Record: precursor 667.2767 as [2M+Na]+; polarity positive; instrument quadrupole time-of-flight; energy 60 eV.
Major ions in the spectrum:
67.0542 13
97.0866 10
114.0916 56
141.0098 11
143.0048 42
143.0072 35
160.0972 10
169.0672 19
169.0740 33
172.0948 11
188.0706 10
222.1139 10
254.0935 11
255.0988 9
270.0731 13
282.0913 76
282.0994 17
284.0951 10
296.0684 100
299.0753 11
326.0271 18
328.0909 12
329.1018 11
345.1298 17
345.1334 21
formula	C18H18N4O2
precursor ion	C36H36N8NaO4+
rdbe	12
smiles	CNC(=O)Cc1noc(-c2cc(C3CC3)nc3ccc(C)cc23)n1
